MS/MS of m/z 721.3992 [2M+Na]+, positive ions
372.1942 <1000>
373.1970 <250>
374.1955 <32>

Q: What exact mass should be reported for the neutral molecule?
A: 349.2042
Q: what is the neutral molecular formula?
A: C23H27NO2
Q: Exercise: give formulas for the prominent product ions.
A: 372.1942 C23H27NNaO2+
Q: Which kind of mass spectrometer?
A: Bruker timsTOF Pro 2
Q: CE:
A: 40 eV
Q: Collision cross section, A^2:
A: 258.5
